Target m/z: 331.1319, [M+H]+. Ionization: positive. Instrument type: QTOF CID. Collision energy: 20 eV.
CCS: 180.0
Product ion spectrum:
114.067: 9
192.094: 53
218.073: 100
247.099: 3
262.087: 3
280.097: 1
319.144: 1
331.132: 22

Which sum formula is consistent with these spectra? C15H15FN6O2. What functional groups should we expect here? urea; benzene ring; pyrazole; aryl fluoride. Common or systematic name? 3-[1-(3-fluorophenyl)-5-methyl-1H-pyrazol-3-yl]-1-[(5-methyl-1,2,4-oxadiazol-3-yl)methyl]urea. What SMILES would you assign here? Cc1nc(CNC(=O)Nc2cc(C)n(-c3cccc(F)c3)n2)no1.
